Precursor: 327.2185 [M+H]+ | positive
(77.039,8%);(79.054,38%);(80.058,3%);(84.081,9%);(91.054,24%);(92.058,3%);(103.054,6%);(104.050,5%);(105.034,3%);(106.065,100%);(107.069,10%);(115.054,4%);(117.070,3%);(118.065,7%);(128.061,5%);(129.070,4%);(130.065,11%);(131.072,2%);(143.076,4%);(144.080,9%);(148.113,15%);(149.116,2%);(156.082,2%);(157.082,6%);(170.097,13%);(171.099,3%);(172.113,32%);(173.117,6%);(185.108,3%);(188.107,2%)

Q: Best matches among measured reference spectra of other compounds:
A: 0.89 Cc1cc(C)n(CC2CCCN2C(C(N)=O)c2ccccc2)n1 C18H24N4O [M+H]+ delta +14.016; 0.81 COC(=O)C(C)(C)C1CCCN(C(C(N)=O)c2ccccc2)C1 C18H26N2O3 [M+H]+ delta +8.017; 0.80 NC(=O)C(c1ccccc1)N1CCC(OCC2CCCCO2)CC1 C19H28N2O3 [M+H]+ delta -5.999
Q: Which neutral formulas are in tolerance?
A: C19H26N4O (+1.7 ppm), C11H30N6O3S (+3.7 ppm), C9H27FN10S (-3.9 ppm), C16H32F2O2S (+6.5 ppm), C16H30N4OS (-8.6 ppm); 21 CHNOPSFCl formulas within 10 ppm
Q: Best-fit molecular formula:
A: C19H26N4O
Q: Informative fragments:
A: 91.054 = benzyl/tropylium, 77.039 = phenyl
Q: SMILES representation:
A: CC(C)NC(=O)C(c1ccccc1)N1CCCC1Cn1cccn1
Q: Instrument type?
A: Bruker timsTOF Pro 2
Q: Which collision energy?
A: 60 eV
Q: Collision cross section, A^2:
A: 177.0
